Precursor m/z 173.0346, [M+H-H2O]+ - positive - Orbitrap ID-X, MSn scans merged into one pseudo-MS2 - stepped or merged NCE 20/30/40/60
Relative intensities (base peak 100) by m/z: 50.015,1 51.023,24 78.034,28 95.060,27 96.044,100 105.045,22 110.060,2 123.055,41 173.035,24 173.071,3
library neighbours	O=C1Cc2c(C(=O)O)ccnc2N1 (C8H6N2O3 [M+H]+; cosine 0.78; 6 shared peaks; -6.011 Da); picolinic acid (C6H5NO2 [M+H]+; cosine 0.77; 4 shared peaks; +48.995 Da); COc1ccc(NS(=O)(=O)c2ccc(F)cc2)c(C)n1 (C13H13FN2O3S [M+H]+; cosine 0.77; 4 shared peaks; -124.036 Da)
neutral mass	190.0378
formula	C9H6N2O3
precursor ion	C9H5N2O2+
smiles	c1(=O)c(C(=O)O)cnc2ccccn12
